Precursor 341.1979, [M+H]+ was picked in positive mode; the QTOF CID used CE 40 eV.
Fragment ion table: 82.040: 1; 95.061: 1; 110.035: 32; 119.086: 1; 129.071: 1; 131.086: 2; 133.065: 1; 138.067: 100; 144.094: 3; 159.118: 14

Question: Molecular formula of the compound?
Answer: C19H24N4O2
Question: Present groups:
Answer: amide; benzene ring; pyrrolidine; pyrazole
Question: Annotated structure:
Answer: CCn1cc(NC(=O)C(=O)N2CCCC2c2cccc(C)c2C)cn1
